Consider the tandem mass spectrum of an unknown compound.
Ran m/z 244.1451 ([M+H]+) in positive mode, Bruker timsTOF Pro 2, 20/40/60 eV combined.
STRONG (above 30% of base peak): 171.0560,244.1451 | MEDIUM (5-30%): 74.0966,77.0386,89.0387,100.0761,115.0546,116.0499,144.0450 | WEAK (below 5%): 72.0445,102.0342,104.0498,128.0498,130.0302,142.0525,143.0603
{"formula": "C14H17N3O", "smiles": "CCN(CC)C(=O)c1c[nH]nc1-c1ccccc1"}
